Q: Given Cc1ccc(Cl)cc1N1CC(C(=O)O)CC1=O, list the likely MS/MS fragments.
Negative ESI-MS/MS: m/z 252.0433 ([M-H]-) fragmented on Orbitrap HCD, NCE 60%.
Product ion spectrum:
{99.0089(100) | 55.0188(71) | 140.0275(67) | 67.0188(34) | 166.0068(14) | 130.0301(7) | 41.9984(5) | 176.0275(5)}
